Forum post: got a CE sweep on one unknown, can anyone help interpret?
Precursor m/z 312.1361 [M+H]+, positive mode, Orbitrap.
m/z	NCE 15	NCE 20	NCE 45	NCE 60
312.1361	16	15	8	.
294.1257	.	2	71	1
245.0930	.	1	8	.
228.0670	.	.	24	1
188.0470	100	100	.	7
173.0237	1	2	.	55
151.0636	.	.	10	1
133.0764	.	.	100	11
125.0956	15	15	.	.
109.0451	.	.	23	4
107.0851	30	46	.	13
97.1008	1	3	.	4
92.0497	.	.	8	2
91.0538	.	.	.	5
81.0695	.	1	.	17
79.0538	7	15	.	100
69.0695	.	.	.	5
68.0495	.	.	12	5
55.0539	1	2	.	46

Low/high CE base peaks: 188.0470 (C8H11ClNO2+) / 79.0538 (C6H7+).
{"fragments": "294.1257 C16H21ClNO2+, 188.0470 C8H11ClNO2+, 173.0237 C10H5O3+, 151.0636 C8H9NO2+, 125.0956 C8H13O+, 107.0851 C8H11+, 81.0695 C6H9+, 79.0538 C6H7+", "formula": "C16H22ClNO3", "smiles": "C(=O)(CCC1CCCC1)Nc1cc(OC)c(Cl)cc1OC"}
